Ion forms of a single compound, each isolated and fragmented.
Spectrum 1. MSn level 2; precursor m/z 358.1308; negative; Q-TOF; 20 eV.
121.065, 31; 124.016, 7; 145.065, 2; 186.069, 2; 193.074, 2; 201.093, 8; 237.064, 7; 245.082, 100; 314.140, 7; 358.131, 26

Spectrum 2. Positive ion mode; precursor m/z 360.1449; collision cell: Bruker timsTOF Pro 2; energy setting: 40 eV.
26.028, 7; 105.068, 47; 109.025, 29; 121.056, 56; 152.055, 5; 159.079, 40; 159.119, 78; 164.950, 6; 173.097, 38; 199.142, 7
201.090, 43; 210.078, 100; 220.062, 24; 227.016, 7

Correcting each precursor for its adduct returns 359.1381 from 358.1308 as [M-H]-, 359.1376 from 360.1449 as [M+H]+.
Q: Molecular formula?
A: C19H21NO6
Q: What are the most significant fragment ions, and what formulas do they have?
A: from the [M+H]+ precursor, 220.062 C11H10NO4+; 210.078 C10H12NO4+; 173.097 C12H13O+; 159.119 C12H15+
Q: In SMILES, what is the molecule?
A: Cc1ccc(OCc2ccc(C(=O)N3CCOCC3C(=O)O)o2)c(C)c1
